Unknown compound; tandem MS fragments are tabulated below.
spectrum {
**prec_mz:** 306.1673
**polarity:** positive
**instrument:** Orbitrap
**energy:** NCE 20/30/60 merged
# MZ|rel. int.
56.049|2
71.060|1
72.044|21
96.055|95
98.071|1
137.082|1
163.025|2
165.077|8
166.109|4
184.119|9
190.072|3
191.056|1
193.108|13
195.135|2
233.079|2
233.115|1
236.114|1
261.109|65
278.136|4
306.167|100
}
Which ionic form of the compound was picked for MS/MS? [M+H]+. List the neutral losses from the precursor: C2H4 (ethylene) to 278.136, C2H7N (dimethylamine or ethylamine) to 261.109. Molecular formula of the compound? C13H19N7O2. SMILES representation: CCOc1ccc(Oc2nc(N(C)C)nc(N(C)C)n2)nn1.
